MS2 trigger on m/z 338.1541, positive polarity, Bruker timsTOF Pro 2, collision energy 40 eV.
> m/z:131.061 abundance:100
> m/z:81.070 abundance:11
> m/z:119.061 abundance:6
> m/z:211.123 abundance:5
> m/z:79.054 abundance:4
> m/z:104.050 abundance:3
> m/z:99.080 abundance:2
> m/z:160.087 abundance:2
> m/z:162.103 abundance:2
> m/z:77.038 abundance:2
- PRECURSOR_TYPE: [M+H]+
- Possible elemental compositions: C10H22F3N3O6 (+2.2 ppm), C16H23N3O3S (+2.4 ppm), C18H24ClNO3 (+7.0 ppm), C13H27N3O3S2 (-7.6 ppm), C8H22ClF2N7O3 (+8.2 ppm); 47 CHNOPSFCl formulas within 10 ppm
- What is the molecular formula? C16H23N3O3S
- Which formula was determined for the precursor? C16H24N3O3S+
- Can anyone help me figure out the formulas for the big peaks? 131.061 C8H7N2+; 119.061 C7H7N2+; 81.070 C6H9+; 79.054 C6H7+
- How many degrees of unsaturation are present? 7
- SMILES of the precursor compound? COC1(CS(=O)(=O)N(C)Cc2nc3ccccc3[nH]2)CCCC1
